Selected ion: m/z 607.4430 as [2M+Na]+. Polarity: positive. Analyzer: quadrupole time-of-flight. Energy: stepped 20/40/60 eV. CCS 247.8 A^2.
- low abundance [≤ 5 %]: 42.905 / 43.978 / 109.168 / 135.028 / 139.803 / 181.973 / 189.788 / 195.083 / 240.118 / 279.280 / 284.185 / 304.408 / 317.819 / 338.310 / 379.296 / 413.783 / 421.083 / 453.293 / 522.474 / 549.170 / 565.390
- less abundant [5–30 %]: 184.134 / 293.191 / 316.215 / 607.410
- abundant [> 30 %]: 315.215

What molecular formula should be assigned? C16H28N4O
Which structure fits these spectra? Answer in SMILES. CCc1nnc(N2CCCC(CO)(C(C)C)C2)nc1CC
